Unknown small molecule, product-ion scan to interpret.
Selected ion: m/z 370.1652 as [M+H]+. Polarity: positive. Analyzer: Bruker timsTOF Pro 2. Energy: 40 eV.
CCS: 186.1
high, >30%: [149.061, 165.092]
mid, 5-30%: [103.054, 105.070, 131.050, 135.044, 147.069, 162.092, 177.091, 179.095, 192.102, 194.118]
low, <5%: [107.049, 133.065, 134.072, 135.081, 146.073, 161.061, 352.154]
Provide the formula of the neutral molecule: C21H23NO5. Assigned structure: COc1cc2c(cc1OC)CN(C(=O)CCc1ccc(C(=O)O)cc1)CC2.
